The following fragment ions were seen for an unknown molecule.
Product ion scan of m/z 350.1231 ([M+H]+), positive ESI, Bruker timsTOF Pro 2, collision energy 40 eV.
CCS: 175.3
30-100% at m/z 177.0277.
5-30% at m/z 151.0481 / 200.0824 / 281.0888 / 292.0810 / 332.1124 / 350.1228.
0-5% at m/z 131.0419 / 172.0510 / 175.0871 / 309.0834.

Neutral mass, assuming [M+H]+: 350.1231 - 1.0073 = 349.1158 Da.
Accurate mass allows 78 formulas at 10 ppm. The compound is C16H14F3N5O (+2.2 ppm, 11 rings plus double bonds).
Candidate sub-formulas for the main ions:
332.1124 C16H13F3N5+, loss of water (H2O)
309.0834 C13H10F3N5O+, loss of C3H5
292.0810 C13H9F3N5+, loss of C3H6O
200.0824 C11H10N3O+, loss of C5H5F3N2
177.0277 C6H4F3N2O+, loss of C10H11N3
151.0481 C5H6F3N2+, loss of C11H9N3O
131.0419 C5H5F2N2+, loss of C11H10FN3O
Substructures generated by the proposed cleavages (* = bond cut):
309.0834 *n1c(NC(=O)c2ccn(CC(F)(F)F)n2)nc2ccccc21
200.0824 *C(=O)Nc1nc2ccccc2n1C1CC1
177.0277 *C(=O)c1ccn(CC(F)(F)F)n1
151.0481 *c1ccn(CC(F)(F)F)n1
Solution: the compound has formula C16H14F3N5O and SMILES O=C(Nc1nc2ccccc2n1C1CC1)c1ccn(CC(F)(F)F)n1.
